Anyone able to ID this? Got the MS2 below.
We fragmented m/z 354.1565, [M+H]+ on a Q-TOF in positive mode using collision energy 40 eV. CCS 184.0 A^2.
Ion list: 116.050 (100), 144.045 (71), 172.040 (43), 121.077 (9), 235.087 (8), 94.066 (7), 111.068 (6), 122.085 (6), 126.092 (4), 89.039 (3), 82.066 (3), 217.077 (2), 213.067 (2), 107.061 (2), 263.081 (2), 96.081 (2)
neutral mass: 353.1488
precursor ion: C18H20N5O3+
fragments: 235.087 C15H11N2O+, 172.040 C10H6NO2+, 144.045 C9H6NO+, 122.085 C7H10N2+, 121.077 C7H9N2+, 116.050 C8H6N+
formula: C18H19N5O3
rdbe: 12
groups: amide; methoxy; benzene ring; pyridine; pyrrolidine
smiles: COC1CN(C(=O)c2cc(O)nc3ccccc23)CC1c1cn(C)nn1
